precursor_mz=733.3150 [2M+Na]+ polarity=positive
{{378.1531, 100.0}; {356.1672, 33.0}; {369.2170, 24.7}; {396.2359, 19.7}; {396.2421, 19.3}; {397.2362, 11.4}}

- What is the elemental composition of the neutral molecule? C18H21N5O3
- Best-matching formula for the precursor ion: C36H42N10NaO6+
- Which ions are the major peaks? 378.1531 C18H21N5NaO3+
- Instrument: Bruker timsTOF Pro 2
- Which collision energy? 40 eV
